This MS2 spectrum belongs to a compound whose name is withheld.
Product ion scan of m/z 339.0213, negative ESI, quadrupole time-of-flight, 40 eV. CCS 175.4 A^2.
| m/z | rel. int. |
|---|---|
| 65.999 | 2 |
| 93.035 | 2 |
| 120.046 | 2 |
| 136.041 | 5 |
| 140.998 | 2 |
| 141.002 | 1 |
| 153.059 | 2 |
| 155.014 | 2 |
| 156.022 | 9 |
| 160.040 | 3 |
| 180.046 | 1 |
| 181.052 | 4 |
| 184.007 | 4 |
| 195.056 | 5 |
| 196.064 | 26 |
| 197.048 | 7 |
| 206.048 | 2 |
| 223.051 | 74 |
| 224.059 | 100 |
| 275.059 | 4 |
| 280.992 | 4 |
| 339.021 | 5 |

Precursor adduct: [M-H]-
What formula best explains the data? C14H13ClN2O4S
Which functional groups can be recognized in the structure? amide, methoxy, aniline nitrogen, sulfonamide, benzene ring, aryl chloride
Connectivity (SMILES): COc1ccc(Cl)c(NS(=O)(=O)c2ccc(C(N)=O)cc2)c1
